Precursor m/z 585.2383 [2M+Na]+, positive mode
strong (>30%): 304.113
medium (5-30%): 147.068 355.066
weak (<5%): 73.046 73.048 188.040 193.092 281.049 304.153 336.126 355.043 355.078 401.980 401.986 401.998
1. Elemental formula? C12H18F3NO3
2. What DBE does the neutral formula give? 3
3. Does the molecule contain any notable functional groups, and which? carboxylic acid, amide, pyrrolidine, trifluoromethyl
4. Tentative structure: OC(=O)CC1CCCN1C(=O)CC(C)(C)C(F)(F)F
5. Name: 2-[1-(4,4,4-trifluoro-3,3-dimethylbutanoyl)pyrrolidin-2-yl]acetic acid
6. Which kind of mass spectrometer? Bruker timsTOF Pro 2
7. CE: 40 eV
8. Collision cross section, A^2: 221.6
